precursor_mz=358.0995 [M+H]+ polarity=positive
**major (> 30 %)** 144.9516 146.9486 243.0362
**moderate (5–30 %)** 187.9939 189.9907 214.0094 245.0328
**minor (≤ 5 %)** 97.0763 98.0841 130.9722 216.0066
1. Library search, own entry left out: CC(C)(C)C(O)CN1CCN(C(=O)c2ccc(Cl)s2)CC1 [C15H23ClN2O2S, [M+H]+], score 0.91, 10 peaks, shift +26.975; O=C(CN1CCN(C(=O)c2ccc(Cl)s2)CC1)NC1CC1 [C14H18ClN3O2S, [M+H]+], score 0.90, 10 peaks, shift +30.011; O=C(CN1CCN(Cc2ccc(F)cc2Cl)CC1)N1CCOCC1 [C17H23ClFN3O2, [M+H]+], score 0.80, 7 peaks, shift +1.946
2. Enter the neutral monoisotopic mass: 357.0914
3. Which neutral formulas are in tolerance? C12H23NO7S2 (+1.8 ppm), C15H20ClN3O3S (+2.3 ppm), C12H21ClF5NOS (-8.5 ppm), C15H17ClFN3O4 (+8.6 ppm); 105 CHNOPSFCl formulas within 10 ppm
4. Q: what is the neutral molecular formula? C15H20ClN3O3S
5. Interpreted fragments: 243.0362 C10H12ClN2OS+; 214.0094 C9H9ClNOS+; 187.9939 C7H7ClNOS+; 144.9516 C5H2ClOS+; 98.0841 C5H10N2+
6. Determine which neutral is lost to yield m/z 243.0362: C5H9NO2
7. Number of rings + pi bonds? 7
8. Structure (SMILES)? O=C(CN1CCN(C(=O)c2ccc(Cl)s2)CC1)N1CCOCC1
9. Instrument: Bruker timsTOF Pro 2
10. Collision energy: 40 eV
11. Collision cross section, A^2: 189.3
